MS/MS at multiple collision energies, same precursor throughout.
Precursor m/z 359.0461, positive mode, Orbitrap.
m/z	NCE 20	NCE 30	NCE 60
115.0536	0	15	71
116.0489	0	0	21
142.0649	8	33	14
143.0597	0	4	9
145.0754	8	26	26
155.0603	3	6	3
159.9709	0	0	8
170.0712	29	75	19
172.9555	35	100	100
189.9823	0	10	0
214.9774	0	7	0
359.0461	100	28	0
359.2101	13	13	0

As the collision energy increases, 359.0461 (C17H13Cl2N4O+) gives way to 172.9555 (C7H3Cl2O+) as the dominant ion.
Identify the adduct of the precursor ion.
[M+H]+
Top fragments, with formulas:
189.9823 C7H6Cl2NO+; 172.9555 C7H3Cl2O+; 170.0712 C10H8N3+; 145.0754 C9H9N2+
Neutral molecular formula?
C17H12Cl2N4O
2D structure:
N(=Cc1cn[nH]c1-c1ccccc1)NC(=O)c1ccc(Cl)cc1Cl
